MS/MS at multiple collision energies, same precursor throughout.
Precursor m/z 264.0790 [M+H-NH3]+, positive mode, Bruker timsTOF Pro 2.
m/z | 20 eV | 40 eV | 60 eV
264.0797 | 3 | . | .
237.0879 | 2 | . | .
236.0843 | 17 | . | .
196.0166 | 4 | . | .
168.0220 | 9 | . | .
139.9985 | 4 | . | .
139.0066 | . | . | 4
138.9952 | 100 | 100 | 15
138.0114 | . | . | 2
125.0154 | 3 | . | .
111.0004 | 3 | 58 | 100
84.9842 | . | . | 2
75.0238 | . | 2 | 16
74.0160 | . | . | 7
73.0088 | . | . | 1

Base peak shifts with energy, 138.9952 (C7H4ClO+) first, then 111.0004 (C6H4Cl+) at the top of the ramp.
Molecular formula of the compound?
C14H17ClN2O2
Deduced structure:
NC(=O)CN(C(=O)c1cccc(Cl)c1)C1CCCC1
